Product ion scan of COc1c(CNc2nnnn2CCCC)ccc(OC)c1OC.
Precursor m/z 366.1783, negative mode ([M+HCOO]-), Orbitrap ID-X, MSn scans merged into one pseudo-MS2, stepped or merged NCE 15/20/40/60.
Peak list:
(42.0095 60) | (44.9976 100) | (196.0764 2) | (320.1718 55) <C15H22N5O3->
